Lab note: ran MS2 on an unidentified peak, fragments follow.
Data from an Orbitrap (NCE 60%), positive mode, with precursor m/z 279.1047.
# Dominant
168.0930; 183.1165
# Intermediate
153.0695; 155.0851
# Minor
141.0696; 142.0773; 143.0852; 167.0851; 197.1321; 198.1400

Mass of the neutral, [M+H]+ basis: 279.1047 - 1.0073 = 278.0974 Da
Within 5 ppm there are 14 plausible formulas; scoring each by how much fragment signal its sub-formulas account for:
C15H18O3S -0.9 ppm, 100%
C5H14ClF3N8 -2.8 ppm, 96%
C15H16ClFN2 -4.2 ppm, 98%
The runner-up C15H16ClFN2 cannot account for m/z 198.1400, which C15H18O3S explains as C15H18+.
With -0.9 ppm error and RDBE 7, C15H18O3S fits the fragments better than the alternatives.
The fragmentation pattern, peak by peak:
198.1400 C15H18+, loss of HO3S
183.1165 C14H15+, loss of CH4O3S
155.0851 C12H11+, loss of C3H8O3S
153.0695 C12H9+, loss of C3H10O3S
Likely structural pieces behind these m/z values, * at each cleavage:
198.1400 *c1cc(C)c2cc(C(C)C)ccc(C)c1-2
155.0851 *c1ccc(C)c2c(*)cc(C)c-2c1
153.0695 *c1ccc(C)c2c(*)cc(C)c-2c1
Identification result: Gualenic acid (C15H18O3S) with SMILES O=S(=O)(O)c1cc(C)c2cc(C(C)C)ccc(C)c1-2.
